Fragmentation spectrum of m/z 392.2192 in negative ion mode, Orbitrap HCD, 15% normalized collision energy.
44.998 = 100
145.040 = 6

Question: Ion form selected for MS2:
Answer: [M+HCOO]-
Question: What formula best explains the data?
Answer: C19H29N3O3
Question: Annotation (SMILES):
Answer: Cc1ccc(CNC(=O)NC2CCC3(CCOCC3)CC2)c(=O)n1C
